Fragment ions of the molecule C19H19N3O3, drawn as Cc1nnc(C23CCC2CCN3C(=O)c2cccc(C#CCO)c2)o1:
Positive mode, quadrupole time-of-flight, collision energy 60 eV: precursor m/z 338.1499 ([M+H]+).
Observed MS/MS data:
[
159.056 [12] "C9H7N2O+"
159.045 [29] "C10H7O2+"
149.060 [2]
131.050 [26] "C9H7O+"
103.055 [40] "C8H7+"
102.047 [25] "C8H6+"
77.039 [100] "C6H5+"
]
CCS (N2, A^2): 190.0
